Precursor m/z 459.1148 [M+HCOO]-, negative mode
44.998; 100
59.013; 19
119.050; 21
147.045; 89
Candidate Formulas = C14H24ClF5N2O2S (-0.3 ppm), C18H22O11 (+0.9 ppm), C11H19F5N4O7 (-1.9 ppm), C13H16F2N10O2S (+4.7 ppm); 112 CHNOPSFCl formulas within 5 ppm
Formula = C18H22O11
Class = Organooxygen compounds / Carbohydrates and carbohydrate conjugates
Np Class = Terpenoids / Monoterpenoids
Name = Asperuloside
Smiles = O1C=C2C(=O)OC3C=C(COC(C)=O)C(C1OC1OC(CO)C(O)C(O)C1O)C23
Reported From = Morinda citrifolia, Paederia scandens, Paederia foetida, Galium mollugo and others
Instrument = Orbitrap ID-X
Collision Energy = NCE 60
